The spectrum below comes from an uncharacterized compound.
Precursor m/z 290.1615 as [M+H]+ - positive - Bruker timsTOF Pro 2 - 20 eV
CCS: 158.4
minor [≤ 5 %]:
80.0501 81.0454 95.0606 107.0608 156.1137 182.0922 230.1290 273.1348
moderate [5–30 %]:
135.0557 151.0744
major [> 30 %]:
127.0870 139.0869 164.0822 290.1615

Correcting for [M+H]+, the parent compound comes out at 290.1615 - 1.0073 = 289.1542 Da.
Exam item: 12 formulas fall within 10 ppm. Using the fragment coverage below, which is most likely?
C14H19N5O2 +1.2 ppm, 100%
C11H20FN5O3 -2.7 ppm, 74%
C9H20ClN9 +4.2 ppm, 99%
C12H24N3O3P -4.5 ppm, 74%
C12H18F3N5 +9.7 ppm, 98%
C14H19N5O2 (+1.2 ppm, RDBE 8) gives the best fit to the product ions.
Peak-by-peak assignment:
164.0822 C8H10N3O+, loss of C6H10N2O
139.0869 C7H11N2O+, loss of C7H9N3O
135.0557 C7H7N2O+, loss of C7H13N3O
127.0870 C6H11N2O+, loss of C8H9N3O
95.0606 C5H7N2+, loss of C9H13N3O2
Structural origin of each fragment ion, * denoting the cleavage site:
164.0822 *CNC(=O)NCc1ccncc1
139.0869 *Cc1cnn(CCOC)c1
135.0557 *C(=O)NCc1ccncc1
127.0870 *c1cnn(CCOC)c1
Pretty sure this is 3-{[1-(2-methoxyethyl)-1H-pyrazol-4-yl]methyl}-1-[(pyridin-4-yl)methyl]urea, C14H19N5O2, SMILES C(=O)(NCc1ccncc1)NCc1cnn(CCOC)c1.
